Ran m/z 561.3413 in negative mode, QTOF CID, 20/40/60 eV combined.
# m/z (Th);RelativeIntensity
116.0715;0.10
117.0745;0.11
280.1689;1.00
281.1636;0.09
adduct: [2M-H]-
formula: C14H23N3O3
fragments: 116.0715 C5H10NO2-
smiles: O=C(O)CC(C)CNC(=O)C(C)c1c(C)nn(C)c1C
